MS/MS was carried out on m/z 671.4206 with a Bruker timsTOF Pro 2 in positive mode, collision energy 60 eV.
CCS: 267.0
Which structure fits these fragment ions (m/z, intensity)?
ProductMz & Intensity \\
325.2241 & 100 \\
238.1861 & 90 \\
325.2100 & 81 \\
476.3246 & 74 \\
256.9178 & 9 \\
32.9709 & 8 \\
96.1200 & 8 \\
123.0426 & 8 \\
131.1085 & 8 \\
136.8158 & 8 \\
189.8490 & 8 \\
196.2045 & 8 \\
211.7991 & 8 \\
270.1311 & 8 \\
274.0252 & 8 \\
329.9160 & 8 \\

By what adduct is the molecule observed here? [2M+Na]+. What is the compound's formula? C16H28N4O3. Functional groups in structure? amide; tertiary amine; piperidine; piperazine. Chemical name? 3-{4-[2-(4-ethylpiperazin-1-yl)-2-oxoethyl]piperidin-1-yl}-3-oxopropanamide. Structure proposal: CCN1CCN(C(=O)CC2CCN(C(=O)CC(N)=O)CC2)CC1.
